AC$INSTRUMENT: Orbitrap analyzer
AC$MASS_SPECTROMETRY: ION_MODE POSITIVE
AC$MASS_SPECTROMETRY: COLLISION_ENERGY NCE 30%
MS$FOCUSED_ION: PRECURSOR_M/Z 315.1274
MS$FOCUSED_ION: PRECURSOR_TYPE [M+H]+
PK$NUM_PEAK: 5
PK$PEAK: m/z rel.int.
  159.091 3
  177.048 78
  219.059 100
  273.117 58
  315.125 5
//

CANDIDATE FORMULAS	C16H18N4OS (0.0 ppm), C12H23FO6S (+0.6 ppm), C8H20ClFN8S (-0.9 ppm), C10H21Cl2FN6 (+4.0 ppm), C15H22O5S (+4.2 ppm); 23 CHNOPSFCl formulas within 5 ppm
FORMULA	C16H18N4OS
FRAGMENTS	273.117 C14H17N4S+, 219.059 C11H11N2OS+, 177.048 C9H9N2S+
NEUTRAL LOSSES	C2H2O (ketene) to 273.117
SMILES	CC(=O)N(CCn1nc(C)cc1C)c1nc2ccccc2s1
